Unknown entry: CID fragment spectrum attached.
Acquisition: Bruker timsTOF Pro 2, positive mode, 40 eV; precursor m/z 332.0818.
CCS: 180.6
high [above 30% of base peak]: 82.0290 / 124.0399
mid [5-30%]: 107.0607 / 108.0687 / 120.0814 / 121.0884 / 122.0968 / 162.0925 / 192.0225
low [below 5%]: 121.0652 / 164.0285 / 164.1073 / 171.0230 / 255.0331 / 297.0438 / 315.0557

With [M+H]+ as the ion type, we get M = 332.0818 - 1.0073 = 331.0745.
Mass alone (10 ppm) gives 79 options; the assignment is C14H13N5O3S, error +1.9 ppm, RDBE 11.
The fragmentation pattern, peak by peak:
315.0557 C14H11N4O3S+, loss of ammonia (H3N)
297.0438 C14H9N4O2S+, loss of H5NO
255.0331 C12H7N4OS+, loss of C2H7NO2
192.0225 C8H6N3OS+, loss of C6H8N2O2
164.0285 C7H6N3S+, loss of C7H8N2O3
124.0399 C6H6NO2+, loss of C8H8N4OS
82.0290 C4H4NO+, loss of C10H10N4O2S
Which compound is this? N-[4-(5-carbamoyl-1H-pyrrol-3-yl)-1,3-thiazol-2-yl]-3,5-dimethyl-1,2-oxazole-4-carboxamide, C14H13N5O3S, SMILES Cc1noc(C)c1C(=O)Nc1nc(-c2c[nH]c(C(N)=O)c2)cs1.
